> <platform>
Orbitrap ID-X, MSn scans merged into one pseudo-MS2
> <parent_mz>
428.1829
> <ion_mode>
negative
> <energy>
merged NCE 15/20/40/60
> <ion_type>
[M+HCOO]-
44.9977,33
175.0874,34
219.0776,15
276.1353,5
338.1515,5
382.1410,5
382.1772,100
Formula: C21H25N3O4
Smiles: COc1ccccc1CN(CCO)C(=O)c1ccc2c(c1)NC(=O)C(C)N2C
